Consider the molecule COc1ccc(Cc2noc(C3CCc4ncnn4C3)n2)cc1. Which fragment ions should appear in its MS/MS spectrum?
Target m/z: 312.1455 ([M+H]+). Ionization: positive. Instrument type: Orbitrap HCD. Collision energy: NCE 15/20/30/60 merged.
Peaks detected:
77.0382: 2
78.0461: 2
91.0539: 8
95.0488: 6
121.0644: 100
122.0709: 3
312.1455: 64
